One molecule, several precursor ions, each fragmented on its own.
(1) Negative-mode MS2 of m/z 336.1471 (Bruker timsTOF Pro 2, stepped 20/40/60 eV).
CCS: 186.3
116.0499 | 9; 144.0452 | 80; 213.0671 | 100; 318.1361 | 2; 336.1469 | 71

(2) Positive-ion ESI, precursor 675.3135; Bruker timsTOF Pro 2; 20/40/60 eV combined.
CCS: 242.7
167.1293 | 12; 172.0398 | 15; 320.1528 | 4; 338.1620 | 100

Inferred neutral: 337.1544 from 336.1471 as [M-H]-; 337.1531 from 675.3135 as [2M+H]+
Q: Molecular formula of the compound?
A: C18H19N5O2
Q: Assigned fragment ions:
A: from the [2M+H]+ precursor, 338.1620 C18H20N5O2+, 320.1528 C18H18N5O+, 172.0398 C10H6NO2+, 167.1293 C8H15N4+
Q: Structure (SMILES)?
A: CC(C)c1nnc2n1CCN(C(=O)c1cc3ccccc3[nH]c1=O)C2
